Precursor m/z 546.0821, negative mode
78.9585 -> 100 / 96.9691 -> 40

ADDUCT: [M-H]-
FORMULA: C23H20F2N5O5PS
FRAGMENTS: 96.9691 H2O4P-, 78.9585 O3P-
DIAGNOSTIC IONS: 96.9691 = dihydrogen phosphate; 78.9585 = metaphosphate
NAME: Fosravuconazole
SMILES: O(COP(=O)(O)O)C(Cn1cncn1)(c1ccc(F)cc1F)C(C)c1nc(-c2ccc(C#N)cc2)cs1
INSTRUMENT: Orbitrap ID-X
COLLISION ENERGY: NCE 60
